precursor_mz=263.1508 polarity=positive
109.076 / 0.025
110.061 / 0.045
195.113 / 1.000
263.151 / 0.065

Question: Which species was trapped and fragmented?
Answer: [M+H]+
Question: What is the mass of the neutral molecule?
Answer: 262.1430
Question: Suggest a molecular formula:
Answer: C13H18N4O2
Question: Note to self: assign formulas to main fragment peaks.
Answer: 195.113 C10H15N2O2+, 110.061 C6H8NO+
Question: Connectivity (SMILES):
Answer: Cc1noc(C)c1CC(=O)NC(C)Cn1cccn1
Question: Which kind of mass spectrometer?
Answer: Bruker timsTOF Pro 2
Question: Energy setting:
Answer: 20 eV
Question: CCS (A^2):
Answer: 160.6
